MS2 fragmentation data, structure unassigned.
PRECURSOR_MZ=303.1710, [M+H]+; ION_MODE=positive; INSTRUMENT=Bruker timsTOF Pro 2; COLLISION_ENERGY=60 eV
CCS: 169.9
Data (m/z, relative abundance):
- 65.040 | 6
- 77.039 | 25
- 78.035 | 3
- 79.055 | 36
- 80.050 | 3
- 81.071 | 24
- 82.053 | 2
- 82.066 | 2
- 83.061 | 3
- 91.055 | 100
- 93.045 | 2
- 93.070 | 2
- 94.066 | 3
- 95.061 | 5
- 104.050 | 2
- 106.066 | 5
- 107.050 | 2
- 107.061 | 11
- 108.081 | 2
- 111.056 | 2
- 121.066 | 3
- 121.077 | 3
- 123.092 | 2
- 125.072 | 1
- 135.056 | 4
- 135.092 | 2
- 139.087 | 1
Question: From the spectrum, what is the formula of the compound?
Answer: C17H22N2O3
Question: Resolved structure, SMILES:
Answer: COCC1(c2noc(COc3ccccc3C)n2)CCCC1
